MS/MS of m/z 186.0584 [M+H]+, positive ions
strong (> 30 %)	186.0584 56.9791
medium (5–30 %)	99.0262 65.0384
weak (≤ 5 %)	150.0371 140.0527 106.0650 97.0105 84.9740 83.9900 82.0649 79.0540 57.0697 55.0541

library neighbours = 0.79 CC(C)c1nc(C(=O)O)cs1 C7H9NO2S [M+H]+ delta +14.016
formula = C8H11NO2S
smiles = CC(C)Cc1nc(C(=O)O)cs1
instrument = Orbitrap ID-X, MSn scans merged into one pseudo-MS2
collision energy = merged NCE 20/40/60
